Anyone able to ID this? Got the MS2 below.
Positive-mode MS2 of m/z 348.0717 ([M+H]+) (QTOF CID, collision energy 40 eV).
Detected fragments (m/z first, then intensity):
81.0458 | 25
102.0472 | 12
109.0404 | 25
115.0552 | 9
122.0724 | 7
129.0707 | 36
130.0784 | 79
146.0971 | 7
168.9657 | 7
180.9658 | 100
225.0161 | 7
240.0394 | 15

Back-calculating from [M+H]+, 348.0717 - 1.0073 yields a neutral mass of 347.0644 Da.
The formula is C16H18BrN3O (+3.2 ppm, RDBE 9).
Formulas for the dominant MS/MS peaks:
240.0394 C11H15BrN+, loss of C5H4N2O
180.9658 C8H6Br+, loss of C8H13N3O
168.9657 C7H6Br+, loss of C9H13N3O
130.0784 C10H10+, loss of C6H9BrN3O
129.0707 C10H9+, loss of C6H10BrN3O
122.0724 C6H8N3+, loss of C10H11BrO
115.0552 C9H7+, loss of C7H12BrN3O
109.0404 C5H5N2O+, loss of C11H14BrN
81.0458 C4H5N2+, loss of C12H14BrNO
Record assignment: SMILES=CN(CC1(c2ccc(Br)cc2)CC1)C(=O)Cc1ccn[nH]1; formula=C16H18BrN3O
